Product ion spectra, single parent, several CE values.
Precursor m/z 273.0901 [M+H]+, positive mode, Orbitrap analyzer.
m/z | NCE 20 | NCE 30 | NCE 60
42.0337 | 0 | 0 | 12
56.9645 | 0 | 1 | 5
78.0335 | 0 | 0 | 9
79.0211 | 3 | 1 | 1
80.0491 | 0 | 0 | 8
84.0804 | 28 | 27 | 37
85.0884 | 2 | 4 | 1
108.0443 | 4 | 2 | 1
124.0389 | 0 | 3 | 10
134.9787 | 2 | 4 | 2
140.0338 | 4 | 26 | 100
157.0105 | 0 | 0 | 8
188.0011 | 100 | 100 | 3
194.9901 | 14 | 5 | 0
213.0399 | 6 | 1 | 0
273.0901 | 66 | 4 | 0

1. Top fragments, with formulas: 188.0011 C6H6NO4S+, 84.0804 C5H10N+, 42.0337 C2H4N+
2. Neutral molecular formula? C11H16N2O4S
3. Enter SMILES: Cn1cc(S(=O)(=O)N2CCCCC2)cc1C(=O)O
